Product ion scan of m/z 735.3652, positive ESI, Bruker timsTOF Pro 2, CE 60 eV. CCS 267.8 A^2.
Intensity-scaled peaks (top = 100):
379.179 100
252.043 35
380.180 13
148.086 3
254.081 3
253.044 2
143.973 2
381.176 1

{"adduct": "[2M+Na]+", "formula": "C16H28N4O3S", "groups": "amide; sulfone; long alkyl chain", "smiles": "CC(C)c1nnc(S(=O)(=O)CC(=O)NC2CCCCCCC2)n1C", "name": "N-cyclooctyl-2-{[4-methyl-5-(propan-2-yl)-4H-1,2,4-triazol-3-yl]sulfonyl}acetamide"}
